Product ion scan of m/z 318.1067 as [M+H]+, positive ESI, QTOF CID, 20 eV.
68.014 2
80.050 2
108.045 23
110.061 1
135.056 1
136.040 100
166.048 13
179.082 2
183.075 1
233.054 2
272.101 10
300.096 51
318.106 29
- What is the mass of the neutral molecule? 317.0987
- what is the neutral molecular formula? C13H14F3N3O3
- Which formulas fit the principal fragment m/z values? 300.096 C13H13F3N3O2+; 166.048 C6H7F3NO+; 108.045 C6H6NO+
- 2D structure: O=C(NC1CCN(CC(F)(F)F)C1=O)c1conc1C1CC1
